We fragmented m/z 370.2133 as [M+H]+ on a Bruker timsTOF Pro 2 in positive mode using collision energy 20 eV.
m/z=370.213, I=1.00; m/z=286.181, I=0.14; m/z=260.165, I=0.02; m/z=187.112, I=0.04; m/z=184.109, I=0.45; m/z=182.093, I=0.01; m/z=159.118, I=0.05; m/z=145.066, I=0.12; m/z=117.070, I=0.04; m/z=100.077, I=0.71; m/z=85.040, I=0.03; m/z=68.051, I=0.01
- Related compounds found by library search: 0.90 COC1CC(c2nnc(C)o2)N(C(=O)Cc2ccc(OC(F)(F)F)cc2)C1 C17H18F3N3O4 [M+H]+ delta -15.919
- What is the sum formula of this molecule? C21H27N3O3
- Annotated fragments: 286.181 C18H24NO2+, 184.109 C8H14N3O2+, 100.077 C5H10NO+
- Annotation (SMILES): COC1CC(c2nnc(C)o2)N(C(=O)CC=Cc2ccc(C(C)C)cc2)C1
- Which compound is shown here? 1-[(2R,4R)-4-methoxy-2-(5-methyl-1,3,4-oxadiazol-2-yl)pyrrolidin-1-yl]-4-[4-(propan-2-yl)phenyl]but-3-en-1-one
